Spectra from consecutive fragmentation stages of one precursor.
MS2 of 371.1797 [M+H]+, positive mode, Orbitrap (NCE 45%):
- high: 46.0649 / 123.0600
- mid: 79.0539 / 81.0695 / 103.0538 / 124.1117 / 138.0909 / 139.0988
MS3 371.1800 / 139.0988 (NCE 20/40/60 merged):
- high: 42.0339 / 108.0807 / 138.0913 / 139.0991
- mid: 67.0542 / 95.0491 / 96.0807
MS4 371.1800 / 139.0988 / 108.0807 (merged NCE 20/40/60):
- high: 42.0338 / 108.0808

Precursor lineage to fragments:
C18H28FN2O3S+, minus C10H15FNO2S gives C8H13NO+, minus CH3O gives C7H10N+
1. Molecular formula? C18H27FN2O3S
2. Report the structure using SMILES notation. CN(C)C1CCC2C(C1)OCCN2S(=O)(=O)CCc1ccc(F)cc1
